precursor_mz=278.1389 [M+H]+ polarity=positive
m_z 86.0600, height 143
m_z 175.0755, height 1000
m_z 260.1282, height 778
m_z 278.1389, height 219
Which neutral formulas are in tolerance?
C15H19NO4 (+0.8 ppm), C8H19N7O2S (-1.7 ppm), C12H20FNO5 (-3.3 ppm), C10H20ClN5O2 (+3.9 ppm), C9H20N5O3P (+4.5 ppm); 8 CHNOPSFCl formulas within 5 ppm
State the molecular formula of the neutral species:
C15H19NO4
Losses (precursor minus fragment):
H2O (water) to 260.1282
Candidate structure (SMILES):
C(NC(=O)c1cccc(C2CCOC2)c1)C(C)C(=O)O
Instrument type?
Orbitrap ID-X
Which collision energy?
NCE 15
